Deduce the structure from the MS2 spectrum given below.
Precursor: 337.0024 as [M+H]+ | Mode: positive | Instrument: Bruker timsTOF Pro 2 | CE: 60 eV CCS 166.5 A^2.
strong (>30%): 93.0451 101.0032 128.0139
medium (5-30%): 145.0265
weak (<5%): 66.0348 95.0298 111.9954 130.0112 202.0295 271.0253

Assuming [M+H]+, what neutral mass results? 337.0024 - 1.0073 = 335.9951 Da.
Formula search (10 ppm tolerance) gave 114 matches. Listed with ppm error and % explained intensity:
C7H5F5N4O4S -0.1 ppm, 100%
C12H8ClF3N2O2S +1.2 ppm, 100%
C9H7Cl2FN6O3 +3.1 ppm, 100%
C10H4F4N4O3S +3.3 ppm, 100%
C10H7F3N4O2S2 -3.4 ppm, 100%
No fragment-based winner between C12H8ClF3N2O2S and C7H5F5N4O4S; C12H8ClF3N2O2S is assigned (+1.2 ppm, RDBE 8).
Taking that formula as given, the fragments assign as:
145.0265 C7H4F3+, loss of C5H5ClN2O2S
93.0451 C5H5N2+, loss of C7H4ClF3O2S
Assign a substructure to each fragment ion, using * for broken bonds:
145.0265 *c1cccc(C(F)(F)F)c1
93.0451 *Nc1ncccc1*
Pretty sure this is N-(3-chloropyridin-2-yl)-3-(trifluoromethyl)benzene-1-sulfonamide, C12H8ClF3N2O2S, SMILES O=S(=O)(Nc1ncccc1Cl)c1cccc(C(F)(F)F)c1.
